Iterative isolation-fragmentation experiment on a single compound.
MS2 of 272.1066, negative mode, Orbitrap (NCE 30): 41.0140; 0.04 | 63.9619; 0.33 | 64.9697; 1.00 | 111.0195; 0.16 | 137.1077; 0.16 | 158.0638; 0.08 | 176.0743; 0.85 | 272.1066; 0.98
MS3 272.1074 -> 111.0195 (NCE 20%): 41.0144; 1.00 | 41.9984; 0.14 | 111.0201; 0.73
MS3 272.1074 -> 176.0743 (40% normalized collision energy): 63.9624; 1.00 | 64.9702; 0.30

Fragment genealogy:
C11H18N3O3S- -(C4H4N2O)-> C7H14NO2S-
Q: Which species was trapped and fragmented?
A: [M-H]-
Q: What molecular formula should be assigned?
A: C11H19N3O3S
Q: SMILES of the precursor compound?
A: Cc1onc(N)c1S(=O)(=O)NC1CCCC1(C)C
